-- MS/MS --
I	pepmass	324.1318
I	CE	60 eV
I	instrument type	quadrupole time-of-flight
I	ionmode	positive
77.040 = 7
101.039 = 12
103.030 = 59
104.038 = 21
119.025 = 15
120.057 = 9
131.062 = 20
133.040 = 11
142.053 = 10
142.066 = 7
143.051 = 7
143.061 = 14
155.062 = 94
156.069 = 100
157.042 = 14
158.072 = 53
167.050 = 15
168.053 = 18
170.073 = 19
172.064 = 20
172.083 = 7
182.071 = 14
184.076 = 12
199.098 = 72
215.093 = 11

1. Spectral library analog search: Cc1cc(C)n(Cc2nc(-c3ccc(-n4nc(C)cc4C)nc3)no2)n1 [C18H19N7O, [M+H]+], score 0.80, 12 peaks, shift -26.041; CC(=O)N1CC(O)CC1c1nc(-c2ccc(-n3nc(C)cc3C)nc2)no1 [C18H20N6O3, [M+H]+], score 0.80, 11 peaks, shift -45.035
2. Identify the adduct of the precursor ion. [M+H]+
3. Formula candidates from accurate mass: C16H16F3N3O (-0.1 ppm), C14H13N9O (+0.7 ppm), C8H20F3N5O3S (+1.9 ppm), C13H26ClN3S2 (-3.5 ppm), C13H18ClN7O (-5.0 ppm); 42 CHNOPSFCl formulas within 10 ppm
4. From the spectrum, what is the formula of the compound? C14H13N9O
5. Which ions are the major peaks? 170.073 C10H8N3+; 158.072 C9H8N3+; 156.069 C10H8N2+; 155.062 C10H7N2+; 143.061 C9H7N2+; 142.053 C9H6N2+; 120.057 C6H6N3+
6. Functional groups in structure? pyridine; pyrazole
7. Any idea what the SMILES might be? Cc1cc(C)n(-c2ccc(-c3noc(Cn4cnnn4)n3)cn2)n1
